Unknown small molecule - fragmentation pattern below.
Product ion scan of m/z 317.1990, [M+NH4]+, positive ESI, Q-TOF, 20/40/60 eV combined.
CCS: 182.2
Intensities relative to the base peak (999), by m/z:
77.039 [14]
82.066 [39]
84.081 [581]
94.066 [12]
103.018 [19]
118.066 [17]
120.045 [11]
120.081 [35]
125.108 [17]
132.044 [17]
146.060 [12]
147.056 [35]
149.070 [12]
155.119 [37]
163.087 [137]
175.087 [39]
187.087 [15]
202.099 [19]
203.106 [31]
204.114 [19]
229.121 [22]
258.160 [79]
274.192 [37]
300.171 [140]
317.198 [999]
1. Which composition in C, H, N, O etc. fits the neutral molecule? C14H25N3O2S
2. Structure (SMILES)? CC1CCN(Cc2c[nH]nc2C(C)(C)C)CCS1(=O)=O
